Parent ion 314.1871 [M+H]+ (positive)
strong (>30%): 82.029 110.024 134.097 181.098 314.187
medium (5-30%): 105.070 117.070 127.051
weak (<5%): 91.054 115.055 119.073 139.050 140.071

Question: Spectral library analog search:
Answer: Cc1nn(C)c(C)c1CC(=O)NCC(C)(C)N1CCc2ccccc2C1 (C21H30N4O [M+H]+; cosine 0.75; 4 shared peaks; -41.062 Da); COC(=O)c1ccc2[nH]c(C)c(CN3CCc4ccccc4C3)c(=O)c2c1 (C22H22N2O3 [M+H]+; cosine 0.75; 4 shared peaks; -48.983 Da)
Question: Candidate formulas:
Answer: C12H29Cl2N5 (-0.6 ppm), C18H23N3O2 (+2.5 ppm), C17H28ClNO2 (-3.3 ppm), C14H29ClFNO3 (-6.9 ppm); 25 CHNOPSFCl formulas within 10 ppm
Question: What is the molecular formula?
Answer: C18H23N3O2
Question: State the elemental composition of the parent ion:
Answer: C18H24N3O2+
Question: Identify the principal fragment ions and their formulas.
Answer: 181.098 C9H13N2O2+, 134.097 C9H12N+, 110.024 C5H4NO2+
Question: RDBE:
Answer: 9
Question: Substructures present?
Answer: amide; tertiary amine; benzene ring
Question: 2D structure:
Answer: N1(C(C)(C)CNC(=O)c2cc(C)no2)CCc2ccccc2C1
Question: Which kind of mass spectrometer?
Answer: Bruker timsTOF Pro 2
Question: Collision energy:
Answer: 20/40/60 eV combined
Question: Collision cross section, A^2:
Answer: 177.0
